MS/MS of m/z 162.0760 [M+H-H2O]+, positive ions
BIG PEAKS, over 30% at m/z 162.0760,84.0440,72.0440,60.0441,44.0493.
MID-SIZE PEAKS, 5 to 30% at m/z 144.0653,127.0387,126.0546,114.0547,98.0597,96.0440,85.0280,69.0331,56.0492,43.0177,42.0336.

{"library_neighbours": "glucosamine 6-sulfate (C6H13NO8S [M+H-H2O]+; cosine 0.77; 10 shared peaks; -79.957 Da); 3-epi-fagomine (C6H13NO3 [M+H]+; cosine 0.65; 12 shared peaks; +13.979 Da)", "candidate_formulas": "C6H13NO5 (-0.5 ppm)", "formula": "C6H13NO5", "smiles": "NC(C=O)C(O)C(O)C(O)CO", "name": "(2R,3R,4S,5R)-2-amino-3,4,5,6-tetrahydroxyhexanal", "instrument": "Orbitrap ID-X", "collision_energy": "stepped or merged NCE 15/20/60"}
